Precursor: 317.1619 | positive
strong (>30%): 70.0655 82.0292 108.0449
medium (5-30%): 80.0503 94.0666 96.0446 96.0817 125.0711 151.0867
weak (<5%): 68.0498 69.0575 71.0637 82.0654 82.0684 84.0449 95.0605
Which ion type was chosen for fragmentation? [M+H]+. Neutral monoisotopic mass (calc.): 316.1535. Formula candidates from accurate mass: C9H26ClN6O2P (+0.9 ppm), C16H20N4O3 (+3.4 ppm), C13H24ClF3N2O (+5.4 ppm), C9H25FN6OS2 (+9.8 ppm); 35 CHNOPSFCl formulas within 10 ppm. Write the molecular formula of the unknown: C16H20N4O3. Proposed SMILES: CC(=O)NCc1cc(OC2CCN(Cc3cocn3)C2)ccn1. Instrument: Bruker timsTOF Pro 2. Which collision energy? 60 eV. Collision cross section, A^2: 172.2.
